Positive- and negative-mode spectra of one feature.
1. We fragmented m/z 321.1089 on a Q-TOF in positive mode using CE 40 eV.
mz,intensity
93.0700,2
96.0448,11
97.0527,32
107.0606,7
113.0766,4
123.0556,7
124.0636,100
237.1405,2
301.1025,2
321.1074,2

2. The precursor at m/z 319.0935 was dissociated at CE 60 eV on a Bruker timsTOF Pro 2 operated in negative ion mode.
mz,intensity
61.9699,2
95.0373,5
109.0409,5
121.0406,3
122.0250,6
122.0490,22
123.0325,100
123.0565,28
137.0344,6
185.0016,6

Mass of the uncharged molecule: 320.1016 from 321.1089 as [M+H]+; 320.1008 from 319.0935 as [M-H]-.
{"formula": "C13H18F2N2O3S", "fragments": "from the [M+H]+ precursor, 124.0636 C6H8N2O+; 123.0556 C6H7N2O+; 113.0766 C7H10F+; 107.0606 C6H7N2+; 96.0448 C5H6NO+", "smiles": "Cc1cc(NS(=O)(=O)CC2CCCC(F)(F)C2)c[nH]c1=O"}
